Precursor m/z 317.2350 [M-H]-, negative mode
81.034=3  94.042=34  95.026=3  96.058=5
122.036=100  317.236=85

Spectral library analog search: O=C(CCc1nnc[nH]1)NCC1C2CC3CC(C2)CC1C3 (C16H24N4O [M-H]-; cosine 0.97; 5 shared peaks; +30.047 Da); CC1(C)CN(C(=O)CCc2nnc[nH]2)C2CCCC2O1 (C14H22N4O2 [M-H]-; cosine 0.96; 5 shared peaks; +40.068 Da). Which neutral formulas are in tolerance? C18H30N4O (+1.0 ppm), C17H34O5 (+5.2 ppm), C11H27FN10 (+5.8 ppm), C15H34N4OS (-9.6 ppm); 9 CHNOPSFCl formulas within 10 ppm. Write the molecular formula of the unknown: C18H30N4O. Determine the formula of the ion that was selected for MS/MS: C18H29N4O-. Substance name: N-({[1,1'-bi(cyclohexane)]-1-yl}methyl)-3-(4H-1,2,4-triazol-3-yl)propanamide. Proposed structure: O=C(CCc1nnc[nH]1)NCC1(C2CCCCC2)CCCCC1. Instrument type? Bruker timsTOF Pro 2. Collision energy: 40 eV. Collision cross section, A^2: 179.5.
